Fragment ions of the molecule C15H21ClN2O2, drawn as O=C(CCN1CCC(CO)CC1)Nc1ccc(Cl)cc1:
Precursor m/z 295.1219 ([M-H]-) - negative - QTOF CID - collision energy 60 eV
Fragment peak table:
112.077 13
126.011 100
166.006 48
180.021 3
